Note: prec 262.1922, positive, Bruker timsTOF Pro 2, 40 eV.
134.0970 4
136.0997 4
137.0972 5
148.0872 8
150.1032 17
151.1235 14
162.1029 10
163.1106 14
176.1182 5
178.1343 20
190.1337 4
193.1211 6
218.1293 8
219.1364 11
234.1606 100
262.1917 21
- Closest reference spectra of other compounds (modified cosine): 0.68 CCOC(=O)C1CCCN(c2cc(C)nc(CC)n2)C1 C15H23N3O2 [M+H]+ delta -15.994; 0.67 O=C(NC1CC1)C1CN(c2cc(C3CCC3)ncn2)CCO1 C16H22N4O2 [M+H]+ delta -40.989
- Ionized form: [M+H]+
- Formula: C15H23N3O
- Parent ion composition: C15H24N3O+
- Which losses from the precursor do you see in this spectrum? C2H4 (ethylene) to 234.1606
- Assigned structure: CC1CN(c2cc(C(C)C)ncn2)CC2(CCC2)O1
- Title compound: 6-methyl-8-[6-(propan-2-yl)pyrimidin-4-yl]-5-oxa-8-azaspiro[3.5]nonane
